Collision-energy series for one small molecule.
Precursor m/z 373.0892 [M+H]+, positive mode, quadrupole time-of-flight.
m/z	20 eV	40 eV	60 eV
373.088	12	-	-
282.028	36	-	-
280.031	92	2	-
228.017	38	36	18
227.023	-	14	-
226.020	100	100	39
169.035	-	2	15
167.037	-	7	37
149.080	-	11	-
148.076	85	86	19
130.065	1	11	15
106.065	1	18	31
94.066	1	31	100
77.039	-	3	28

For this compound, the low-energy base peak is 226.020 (C9H9ClN3S+) and the high-energy base peak is 94.066 (C6H8N+).
MS2 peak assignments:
280.031 C12H11ClN3OS+, 226.020 C9H9ClN3S+, 148.076 C9H10NO+, 130.065 C9H8N+, 106.065 C7H8N+, 94.066 C6H8N+, 77.039 C6H5+
Formula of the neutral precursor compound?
C18H17ClN4OS
Compound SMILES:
Cc1ccc(-n2cnnc2SCCC(=O)Nc2ccccc2)cc1Cl
Any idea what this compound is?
3-{[4-(3-chloro-4-methylphenyl)-4H-1,2,4-triazol-3-yl]sulfanyl}-N-phenylpropanamide
